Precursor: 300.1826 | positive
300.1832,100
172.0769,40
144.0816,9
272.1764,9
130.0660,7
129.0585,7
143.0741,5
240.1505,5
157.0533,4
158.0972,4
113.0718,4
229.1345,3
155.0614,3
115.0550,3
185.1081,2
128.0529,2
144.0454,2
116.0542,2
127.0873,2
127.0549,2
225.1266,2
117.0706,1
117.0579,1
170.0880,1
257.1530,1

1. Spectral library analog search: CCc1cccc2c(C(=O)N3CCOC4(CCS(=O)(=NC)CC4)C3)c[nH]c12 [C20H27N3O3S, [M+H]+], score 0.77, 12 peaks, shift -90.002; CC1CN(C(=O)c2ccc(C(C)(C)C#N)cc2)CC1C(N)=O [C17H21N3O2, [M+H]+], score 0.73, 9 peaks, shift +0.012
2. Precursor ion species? [M+H]+
3. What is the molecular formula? C16H21N5O
4. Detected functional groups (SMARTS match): amide; tertiary amine; benzene ring
5. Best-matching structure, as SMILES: c1cccc(-n2cc(C(=O)N(C)C3CN(C)C3)nn2)c1CC
6. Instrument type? Bruker timsTOF Pro 2
7. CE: stepped 20/40/60 eV
8. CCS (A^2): 174.3
